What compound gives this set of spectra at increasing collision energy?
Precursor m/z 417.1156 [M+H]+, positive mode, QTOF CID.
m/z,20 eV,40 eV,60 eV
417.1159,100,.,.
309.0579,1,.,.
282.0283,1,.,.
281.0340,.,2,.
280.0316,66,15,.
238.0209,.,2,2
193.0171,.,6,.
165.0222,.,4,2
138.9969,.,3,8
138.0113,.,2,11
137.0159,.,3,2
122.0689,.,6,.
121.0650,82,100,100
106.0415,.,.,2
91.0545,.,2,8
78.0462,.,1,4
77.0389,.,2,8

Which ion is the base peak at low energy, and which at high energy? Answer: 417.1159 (C20H22ClN4O2S+) and 121.0650 (C8H9O+), respectively.
What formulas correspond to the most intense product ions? 280.0316 C12H11ClN3OS+; 121.0650 C8H9O+
Formula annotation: C20H21ClN4O2S
Propose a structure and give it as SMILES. CCn1c(SCC(=O)NCc2ccc(OC)cc2)nnc1-c1ccc(Cl)cc1
